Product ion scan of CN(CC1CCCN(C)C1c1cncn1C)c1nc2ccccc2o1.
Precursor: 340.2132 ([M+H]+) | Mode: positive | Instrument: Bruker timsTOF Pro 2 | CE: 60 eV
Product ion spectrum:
77.039|26 "C6H5+"
83.061|9 "C4H7N2+"
91.055|3 "C7H7+"
92.050|4 "C6H6N+"
93.034|15
94.066|16 "C6H8N+"
96.080|3 "C6H10N+"
105.047|4
108.081|7 "C7H10N+"
109.079|4
110.097|100 "C7H12N+"
120.045|42 "C7H6NO+"
121.076|4 "C7H9N2+"
133.040|3 "C7H5N2O+"
133.053|6
133.076|4 "C8H9N2+"
134.060|7
135.092|6 "C8H11N2+"
161.071|67 "C9H9N2O+"
